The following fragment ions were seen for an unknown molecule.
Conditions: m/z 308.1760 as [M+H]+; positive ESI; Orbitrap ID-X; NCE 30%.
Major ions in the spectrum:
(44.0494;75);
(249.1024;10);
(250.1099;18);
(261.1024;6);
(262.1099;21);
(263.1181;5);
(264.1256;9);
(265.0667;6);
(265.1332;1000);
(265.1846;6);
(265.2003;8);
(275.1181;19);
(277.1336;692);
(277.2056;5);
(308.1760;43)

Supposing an [M+H]+ ion, M works out to 308.1760 - 1.0073 = 307.1687 Da.
The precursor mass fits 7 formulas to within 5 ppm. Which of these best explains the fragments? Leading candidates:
C11H23ClFN7 -0.1 ppm, 97%
C19H21N3O +0.9 ppm, 97%
C11H22F5N3O +1.4 ppm, 97%
C9H19F2N9O +2.2 ppm, 97%
C11H25N5O3S +3.0 ppm, 99%
Coverage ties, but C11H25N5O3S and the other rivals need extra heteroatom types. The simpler C19H21N3O is right (+0.9 ppm; RDBE 11).
Peak-by-peak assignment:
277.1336 C18H17N2O+, loss of methylamine (CH5N)
265.1332 C17H17N2O+, loss of C2H5N
44.0494 C2H6N+, loss of C17H16N2O
Fragments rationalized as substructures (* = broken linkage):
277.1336 *CCC(CC*)=C1c2ccccc2CCn2c(C=O)cnc21
Predicted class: Benzazepines
Matched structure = Alcaftadine, C19H21N3O, CN1CCC(=C2c3ccccc3CCn3c(C=O)cnc32)CC1
